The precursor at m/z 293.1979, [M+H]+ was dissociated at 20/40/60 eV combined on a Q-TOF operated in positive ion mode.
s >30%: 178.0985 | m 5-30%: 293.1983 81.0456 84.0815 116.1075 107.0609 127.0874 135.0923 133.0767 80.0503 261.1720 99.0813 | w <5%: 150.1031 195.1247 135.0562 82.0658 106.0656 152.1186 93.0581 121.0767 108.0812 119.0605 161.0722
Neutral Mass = 292.1899
Precursor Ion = C15H25N4O2+
Fragments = 178.0985 C9H12N3O+, 84.0815 C5H10N+, 81.0456 C4H5N2+
Diagnostic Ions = 84.0815 = tetrahydropyridinium (piperidine type)
Formula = C15H24N4O2
Rdbe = 6
Groups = methoxy; urea; piperidine; pyrazole
Smiles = COCC(NC(=O)N1CCCCC1c1cn[nH]c1)C1CC1
Name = N-(1-cyclopropyl-2-methoxyethyl)-2-(1H-pyrazol-4-yl)piperidine-1-carboxamide
